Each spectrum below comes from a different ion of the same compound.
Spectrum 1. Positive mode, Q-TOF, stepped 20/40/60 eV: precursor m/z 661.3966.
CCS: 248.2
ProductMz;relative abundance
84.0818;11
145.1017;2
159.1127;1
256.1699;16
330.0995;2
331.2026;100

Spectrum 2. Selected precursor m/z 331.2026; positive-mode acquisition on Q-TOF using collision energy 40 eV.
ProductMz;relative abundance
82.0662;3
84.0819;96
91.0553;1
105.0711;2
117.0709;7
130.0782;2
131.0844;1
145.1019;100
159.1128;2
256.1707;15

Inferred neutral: 330.1947 from 661.3966 as [2M+H]+, 330.1953 from 331.2026 as [M+H]+
Question: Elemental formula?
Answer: C19H26N2O3
Question: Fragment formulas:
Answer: from the [M+H]+ precursor, 256.1707 C17H22NO+, 145.1019 C11H13+, 117.0709 C9H9+, 84.0819 C5H10N+
Question: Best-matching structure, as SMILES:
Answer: CC1(NCC(=O)O)CCN(C(=O)Cc2ccc3c(c2)CCCC3)C1
Question: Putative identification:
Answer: 2-({3-methyl-1-[2-(5,6,7,8-tetrahydronaphthalen-2-yl)acetyl]pyrrolidin-3-yl}amino)acetic acid
